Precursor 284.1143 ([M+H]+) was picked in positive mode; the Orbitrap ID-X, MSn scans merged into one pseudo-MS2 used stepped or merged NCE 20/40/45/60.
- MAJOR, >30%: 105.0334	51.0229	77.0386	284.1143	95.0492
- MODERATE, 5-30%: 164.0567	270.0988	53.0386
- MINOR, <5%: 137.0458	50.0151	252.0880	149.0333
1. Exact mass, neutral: 283.1069
2. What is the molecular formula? C14H13N5O2
3. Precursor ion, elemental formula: C14H14N5O2+
4. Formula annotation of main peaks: 270.0988 C13H12N5O2+, 164.0567 C6H6N5O+, 77.0386 C6H5+
5. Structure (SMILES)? COCc1ncc(-c2noc(-c3ccccc3)n2)c(N)n1
